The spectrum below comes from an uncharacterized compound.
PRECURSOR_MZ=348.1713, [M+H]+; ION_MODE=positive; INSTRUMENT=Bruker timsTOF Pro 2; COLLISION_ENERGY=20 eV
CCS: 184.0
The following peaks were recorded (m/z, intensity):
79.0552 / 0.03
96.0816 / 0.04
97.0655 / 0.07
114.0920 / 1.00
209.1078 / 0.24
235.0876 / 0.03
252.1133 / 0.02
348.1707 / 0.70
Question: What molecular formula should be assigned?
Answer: C21H21N3O2
Question: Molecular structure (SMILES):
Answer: c12ccccc1c(NC(=O)NC1CC3CCC1O3)c(-c1ccccc1)[nH]2
